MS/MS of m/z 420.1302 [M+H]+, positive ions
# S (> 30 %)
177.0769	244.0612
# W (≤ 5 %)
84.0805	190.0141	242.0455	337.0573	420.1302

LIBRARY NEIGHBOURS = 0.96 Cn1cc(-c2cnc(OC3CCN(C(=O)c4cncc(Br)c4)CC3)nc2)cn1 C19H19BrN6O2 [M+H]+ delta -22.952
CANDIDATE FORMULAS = C15H22ClF4N3O4 (-1.4 ppm), C16H23ClF5N3S (+1.9 ppm), C22H21N5S2 (-2.2 ppm), C16H20F3N5O3S (-2.3 ppm), C20H22ClN3O5 (-4.5 ppm); 92 CHNOPSFCl formulas within 5 ppm
FORMULA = C16H20F3N5O3S
DIAGNOSTIC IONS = 84.0805 = tetrahydropyridinium (piperidine type)
SMILES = Cn1cc(-c2cnc(OC3CCN(S(=O)(=O)CCC(F)(F)F)CC3)nc2)cn1
NAME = 5-(1-methyl-1H-pyrazol-4-yl)-2-{[1-(3,3,3-trifluoropropanesulfonyl)piperidin-4-yl]oxy}pyrimidine
INSTRUMENT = Orbitrap ID-X
COLLISION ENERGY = NCE 20%
